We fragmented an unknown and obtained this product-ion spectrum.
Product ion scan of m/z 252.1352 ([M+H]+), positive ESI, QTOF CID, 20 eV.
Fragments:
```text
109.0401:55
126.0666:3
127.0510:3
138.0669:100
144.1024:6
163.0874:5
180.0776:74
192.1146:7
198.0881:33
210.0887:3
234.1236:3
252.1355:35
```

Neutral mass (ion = [M+H]+): 252.1352 - 1.0073 = 251.1279 Da.
Note: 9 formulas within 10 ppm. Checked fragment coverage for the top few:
C10H22NO4P -2.9 ppm, 6%
C12H17N3O3 +3.7 ppm, 100%
C10H19F2N3S +4.6 ppm, 37%
C7H18ClN7O +7.1 ppm, 42%
Fragment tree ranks C12H17N3O3 first (+3.7 ppm, RDBE 6).
Main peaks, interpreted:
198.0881 C8H12N3O3+, loss of C4H6
192.1146 C10H14N3O+, loss of acetic acid (C2H4O2)
180.0776 C8H10N3O2+, loss of C4H8O
163.0874 C9H11N2O+, loss of C3H7NO2
144.1024 C7H14NO2+, loss of C5H4N2O
138.0669 C6H8N3O+, loss of C6H10O2
109.0401 C5H5N2O+, loss of C7H13NO2
We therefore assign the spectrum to Cc1cc(C(=O)N(CCC(=O)O)CC2CC2)n[nH]1, a compound of formula C12H17N3O3.
